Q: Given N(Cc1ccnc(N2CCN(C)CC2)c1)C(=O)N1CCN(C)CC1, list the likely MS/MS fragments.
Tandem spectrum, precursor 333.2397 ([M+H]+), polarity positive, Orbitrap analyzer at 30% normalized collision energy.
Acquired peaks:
101.1072,100|176.0820,33|233.1400,18|276.1823,3
